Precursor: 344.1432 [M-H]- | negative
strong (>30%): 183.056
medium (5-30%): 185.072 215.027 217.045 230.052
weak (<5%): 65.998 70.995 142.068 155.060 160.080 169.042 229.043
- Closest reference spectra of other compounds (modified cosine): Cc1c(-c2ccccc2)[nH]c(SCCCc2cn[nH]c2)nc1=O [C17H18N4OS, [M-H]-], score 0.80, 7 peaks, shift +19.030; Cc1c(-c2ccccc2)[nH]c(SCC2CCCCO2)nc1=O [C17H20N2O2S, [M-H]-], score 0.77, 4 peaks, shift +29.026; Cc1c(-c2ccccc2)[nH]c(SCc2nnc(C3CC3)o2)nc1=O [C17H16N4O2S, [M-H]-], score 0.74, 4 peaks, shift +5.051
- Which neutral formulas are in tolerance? C17H25ClFNO3 (-0.6 ppm), C18H23N3O2S (-1.8 ppm), C12H29Cl2N5S (-4.6 ppm), C23H20FNO (-7.0 ppm), C14H23N3O7 (-9.1 ppm); 59 CHNOPSFCl formulas within 10 ppm
- Neutral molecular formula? C18H23N3O2S
- Structure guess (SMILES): Cc1c(-c2ccccc2)[nH]c(SCCN2CCOC(C)C2)nc1=O
- Instrument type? Bruker timsTOF Pro 2
- Which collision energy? 60 eV
- CCS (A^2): 189.8
